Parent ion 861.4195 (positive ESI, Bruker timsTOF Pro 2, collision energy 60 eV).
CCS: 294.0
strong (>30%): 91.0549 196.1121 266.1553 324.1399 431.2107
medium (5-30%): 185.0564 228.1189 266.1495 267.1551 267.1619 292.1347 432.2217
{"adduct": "[2M+H]+", "formula": "C27H27FN2O2", "fragments": "324.1399 C20H19FNO2+, 196.1121 C14H14N+", "smiles": "O=C(NCCc1ccc(F)cc1)C1CCC(=O)N(Cc2ccccc2)C1c1ccccc1"}
